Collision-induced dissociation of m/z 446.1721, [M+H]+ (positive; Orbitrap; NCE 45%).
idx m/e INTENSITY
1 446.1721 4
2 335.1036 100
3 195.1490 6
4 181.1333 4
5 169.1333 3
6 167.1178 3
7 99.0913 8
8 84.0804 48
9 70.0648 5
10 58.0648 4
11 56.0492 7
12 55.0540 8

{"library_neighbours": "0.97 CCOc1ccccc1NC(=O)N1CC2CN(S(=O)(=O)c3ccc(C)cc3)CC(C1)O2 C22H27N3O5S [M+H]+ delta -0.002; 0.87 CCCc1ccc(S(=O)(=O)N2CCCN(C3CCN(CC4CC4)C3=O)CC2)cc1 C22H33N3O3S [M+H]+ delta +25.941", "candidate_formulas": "C20H26F3N3O3S (+0.3 ppm), C18H31F3NO4PS (-3.4 ppm), C24H24N5O2P (-4.4 ppm); 99 CHNOPSFCl formulas within 5 ppm", "formula": "C20H26F3N3O3S", "groups": "lactam; tertiary amine; sulfonamide; benzene ring; trifluoromethyl", "smiles": "c1(S(=O)(=O)N2CCCN(C3CCN(CC4CC4)C3=O)CC2)ccccc1C(F)(F)F"}
